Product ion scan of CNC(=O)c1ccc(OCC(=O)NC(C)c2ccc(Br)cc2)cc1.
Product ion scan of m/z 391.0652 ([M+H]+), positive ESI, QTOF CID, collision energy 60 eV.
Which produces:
77.0398 0.03 (C6H5+) / 78.0471 0.15 (C6H6+) / 79.0550 0.05 (C6H7+) / 103.0189 0.05 (C7H3O+) / 103.0552 0.13 (C8H7+) / 104.0623 1.00 (C8H8+) / 105.0332 0.02 (C7H5O+) / 107.0486 0.04 (C7H7O+) / 121.0285 0.34 (C7H5O2+) / 164.0690 0.04 (C9H10NO2+) / 182.9795 0.18 (C8H8Br+)
CCS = 175.9
